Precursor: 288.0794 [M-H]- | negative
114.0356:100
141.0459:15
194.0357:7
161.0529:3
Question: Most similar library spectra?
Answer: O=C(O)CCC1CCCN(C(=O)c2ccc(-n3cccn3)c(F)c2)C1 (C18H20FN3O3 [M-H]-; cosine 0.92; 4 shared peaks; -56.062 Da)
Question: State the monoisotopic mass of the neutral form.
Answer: 289.0863
Question: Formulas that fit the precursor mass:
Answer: C14H12FN3O3 (+1.4 ppm), C9H12F5N3O2 (+5.9 ppm), C12H12ClN7 (+8.3 ppm); 43 CHNOPSFCl formulas within 10 ppm
Question: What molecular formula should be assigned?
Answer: C14H12FN3O3
Question: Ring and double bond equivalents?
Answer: 10
Question: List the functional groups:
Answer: carboxylic acid, amide, benzene ring, pyrazole, aryl fluoride
Question: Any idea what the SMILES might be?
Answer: O=C(NC1(C(=O)O)CC1)c1ccc(-n2cccn2)c(F)c1
Question: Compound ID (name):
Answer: 1-[3-fluoro-4-(1H-pyrazol-1-yl)benzamido]cyclopropane-1-carboxylic acid
Question: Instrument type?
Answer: Bruker timsTOF Pro 2
Question: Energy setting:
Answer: 60 eV
Question: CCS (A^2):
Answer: 169.8
